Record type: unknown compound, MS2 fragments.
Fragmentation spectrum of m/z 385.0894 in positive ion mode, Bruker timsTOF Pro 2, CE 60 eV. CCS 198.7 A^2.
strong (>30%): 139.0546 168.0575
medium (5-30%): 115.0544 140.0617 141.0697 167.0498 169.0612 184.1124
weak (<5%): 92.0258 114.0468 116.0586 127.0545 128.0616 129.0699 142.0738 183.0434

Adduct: [M+H]+
Neutral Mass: 384.0814
Precursor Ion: C16H21N2O5S2+
Fragments: 168.0575 C12H8O+, 167.0498 C12H7O+, 141.0697 C11H9+, 139.0546 C11H7+
Formula: C16H20N2O5S2
Rdbe: 8
Groups: sulfonamide; benzene ring
Smiles: CN(C)S(=O)(=O)c1ccc(Oc2ccc(S(=O)(=O)N(C)C)cc2)cc1
